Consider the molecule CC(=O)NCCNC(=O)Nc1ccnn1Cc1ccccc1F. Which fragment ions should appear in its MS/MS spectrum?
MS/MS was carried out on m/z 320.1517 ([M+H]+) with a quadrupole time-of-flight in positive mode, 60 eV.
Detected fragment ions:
Big peaks:
109.046 [C7H6F+]
Mid-size peaks:
83.030 86.061 [C4H8NO+]
Collision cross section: 172.0
